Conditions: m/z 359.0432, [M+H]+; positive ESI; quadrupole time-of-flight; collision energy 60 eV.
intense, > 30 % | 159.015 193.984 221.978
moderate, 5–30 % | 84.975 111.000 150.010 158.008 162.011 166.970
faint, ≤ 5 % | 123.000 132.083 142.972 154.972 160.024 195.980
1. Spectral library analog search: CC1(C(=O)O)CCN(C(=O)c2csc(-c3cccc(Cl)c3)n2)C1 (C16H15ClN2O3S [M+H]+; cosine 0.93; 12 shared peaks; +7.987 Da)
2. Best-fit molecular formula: C15H13ClF2N2O2S
3. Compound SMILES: O=C(c1csc(-c2cccc(Cl)c2)n1)N1CCOC(C(F)F)C1
